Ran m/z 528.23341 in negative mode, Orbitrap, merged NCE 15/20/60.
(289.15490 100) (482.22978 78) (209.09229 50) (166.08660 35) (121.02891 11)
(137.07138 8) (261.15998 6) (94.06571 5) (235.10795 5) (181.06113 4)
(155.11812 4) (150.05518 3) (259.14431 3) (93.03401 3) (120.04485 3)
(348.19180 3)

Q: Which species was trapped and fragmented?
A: [M+HCOO]-
Q: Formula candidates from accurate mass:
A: C26H33N3O6 (-3.6 ppm), C25H33F4N3S (+4.3 ppm), C32H34ClNO (+4.8 ppm); 83 CHNOPSFCl formulas within 5 ppm
Q: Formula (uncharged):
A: C26H33N3O6
Q: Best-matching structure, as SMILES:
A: CCOC(=O)c1c(C)[nH]c(C(=O)N2CCC(C(C)C(=O)NCc3ccc4c(c3)OCO4)CC2)c1C
